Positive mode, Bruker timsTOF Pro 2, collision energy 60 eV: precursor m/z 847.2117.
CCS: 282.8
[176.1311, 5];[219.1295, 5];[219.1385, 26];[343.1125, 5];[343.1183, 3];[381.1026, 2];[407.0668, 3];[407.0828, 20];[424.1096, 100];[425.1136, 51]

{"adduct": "[2M+H]+", "formula": "C19H22ClN3O4S", "precursor_ion": "C38H45Cl2N6O8S2+", "smiles": "COc1ccc(S(=O)(=O)Nc2ccc(N3CCCCC3)cc2C(N)=O)cc1Cl"}
